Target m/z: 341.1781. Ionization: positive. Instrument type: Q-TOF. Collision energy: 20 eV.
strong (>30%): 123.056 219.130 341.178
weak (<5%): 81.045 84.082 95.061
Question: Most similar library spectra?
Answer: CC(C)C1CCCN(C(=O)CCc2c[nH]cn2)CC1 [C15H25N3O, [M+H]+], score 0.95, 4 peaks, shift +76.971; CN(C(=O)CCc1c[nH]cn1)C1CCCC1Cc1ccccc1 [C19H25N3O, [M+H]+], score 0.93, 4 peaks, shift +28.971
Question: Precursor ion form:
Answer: [M+H]+
Question: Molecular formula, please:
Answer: C19H21FN4O
Question: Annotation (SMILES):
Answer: O=C(CCc1c[nH]cn1)N1CCC(c2c[nH]c3cc(F)ccc23)CC1
Question: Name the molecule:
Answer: 1-[4-(6-fluoro-1H-indol-3-yl)piperidin-1-yl]-3-(1H-imidazol-4-yl)propan-1-one
